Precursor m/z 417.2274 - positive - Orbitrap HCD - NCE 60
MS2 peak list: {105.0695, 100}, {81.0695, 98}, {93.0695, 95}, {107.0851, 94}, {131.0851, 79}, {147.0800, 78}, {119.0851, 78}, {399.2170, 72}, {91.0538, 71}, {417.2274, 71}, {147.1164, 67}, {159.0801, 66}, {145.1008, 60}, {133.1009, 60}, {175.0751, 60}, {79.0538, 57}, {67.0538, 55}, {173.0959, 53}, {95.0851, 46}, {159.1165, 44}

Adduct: [M+H]+
Neutral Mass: 416.2199
Precursor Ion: C24H33O6+
Fragments: 105.0695 C8H9+; 93.0695 C7H9+; 81.0695 C6H9+
Formula: C24H32O6
Rdbe: 9
Class: Lipids and lipid-like molecules / Steroids and steroid derivatives
Np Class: Terpenoids > Steroids > Bufadienolides
Groups: ketone; alcohol; steroid-type tetracycle
Smiles: CC12CCC(O)CC1CCC1C2C(=O)C(O)C2(C)C(c3ccc(=O)oc3)CCC12O
Reported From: Bufo gargarizans, Bufo bufo
